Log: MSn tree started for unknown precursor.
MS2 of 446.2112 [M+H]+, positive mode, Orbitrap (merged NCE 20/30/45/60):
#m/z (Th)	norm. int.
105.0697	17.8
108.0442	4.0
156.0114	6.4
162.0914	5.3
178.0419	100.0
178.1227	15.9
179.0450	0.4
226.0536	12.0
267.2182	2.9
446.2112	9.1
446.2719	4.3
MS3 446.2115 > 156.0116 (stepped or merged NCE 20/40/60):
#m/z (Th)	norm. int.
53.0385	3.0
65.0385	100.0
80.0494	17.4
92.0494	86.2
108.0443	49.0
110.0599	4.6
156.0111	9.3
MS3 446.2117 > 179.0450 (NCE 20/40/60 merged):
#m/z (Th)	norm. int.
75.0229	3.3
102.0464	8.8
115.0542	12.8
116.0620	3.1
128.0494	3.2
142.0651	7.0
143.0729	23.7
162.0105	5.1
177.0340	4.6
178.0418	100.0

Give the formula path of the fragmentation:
C23H32N3O4S+ -(C17H26N2O2)-> C6H6NO2S+
Provide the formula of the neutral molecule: C23H31N3O4S
Predicted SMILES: CC(C)C(=O)Nc1ccc(S(=O)(=O)NCCCN2CCOC(c3ccccc3)C2)cc1
